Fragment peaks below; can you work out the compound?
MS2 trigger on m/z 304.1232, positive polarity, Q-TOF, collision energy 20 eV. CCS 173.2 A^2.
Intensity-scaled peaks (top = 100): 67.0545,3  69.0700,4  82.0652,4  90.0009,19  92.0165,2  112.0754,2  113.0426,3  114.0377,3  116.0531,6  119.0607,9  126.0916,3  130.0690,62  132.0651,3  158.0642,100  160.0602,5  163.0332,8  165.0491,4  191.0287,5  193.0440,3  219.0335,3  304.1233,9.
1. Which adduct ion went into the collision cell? [M+H]+
2. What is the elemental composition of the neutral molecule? C14H17N5OS
3. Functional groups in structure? amide, thioether, benzene ring
4. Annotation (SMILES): N(C(=O)CSc1nnnn1-c1ccccc1)C1CCCC1
